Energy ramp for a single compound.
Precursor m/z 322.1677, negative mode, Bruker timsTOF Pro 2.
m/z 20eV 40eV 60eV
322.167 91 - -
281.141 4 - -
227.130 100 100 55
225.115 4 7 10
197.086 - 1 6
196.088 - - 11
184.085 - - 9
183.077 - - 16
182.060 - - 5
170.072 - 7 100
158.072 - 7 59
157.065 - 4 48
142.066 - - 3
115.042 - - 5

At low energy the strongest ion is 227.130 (C13H15N4-), but at high energy 170.072 (C10H8N3-) outgrows it.
{"adduct": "[M-H]-", "fragments": "227.130 C13H15N4-, 225.115 C13H13N4-, 196.088 C12H10N3-, 183.077 C11H9N3-, 170.072 C10H8N3-, 158.072 C9H8N3-", "formula": "C18H21N5O", "smiles": "Cc1nocc1CN1CCCC(c2n[nH]c(-c3ccccc3)n2)C1", "name": "1-[(3-methyl-1,2-oxazol-4-yl)methyl]-3-(5-phenyl-1H-1,2,4-triazol-3-yl)piperidine"}
